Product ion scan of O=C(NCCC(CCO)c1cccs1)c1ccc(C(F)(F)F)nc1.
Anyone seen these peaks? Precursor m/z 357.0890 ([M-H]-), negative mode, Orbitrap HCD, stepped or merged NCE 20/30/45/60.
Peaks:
large (30-100%): m/z 41.9980, 146.0215, 357.0888
medium (5-30%): m/z 68.9953, 189.0279
